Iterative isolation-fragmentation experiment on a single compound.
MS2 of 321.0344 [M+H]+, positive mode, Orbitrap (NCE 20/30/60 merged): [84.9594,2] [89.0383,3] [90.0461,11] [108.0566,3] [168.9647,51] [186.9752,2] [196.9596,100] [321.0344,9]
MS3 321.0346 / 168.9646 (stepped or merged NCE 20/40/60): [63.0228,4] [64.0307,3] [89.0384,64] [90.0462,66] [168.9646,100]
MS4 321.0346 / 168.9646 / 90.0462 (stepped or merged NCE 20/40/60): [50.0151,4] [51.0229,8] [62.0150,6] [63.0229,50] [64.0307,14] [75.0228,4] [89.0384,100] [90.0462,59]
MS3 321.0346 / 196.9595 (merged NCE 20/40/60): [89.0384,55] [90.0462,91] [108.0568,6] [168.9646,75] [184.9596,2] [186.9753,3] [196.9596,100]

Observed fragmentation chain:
C13H14BrN4O+, minus C6H8N4O gives C7H6Br+, minus Br gives C7H6+
C13H14BrN4O+, minus C5H8N4 gives C8H6BrO+
FORMULA: C13H13BrN4O
SMILES: c1ccc(C(=O)N2CC(n3nccn3)C2)c(C)c1Br
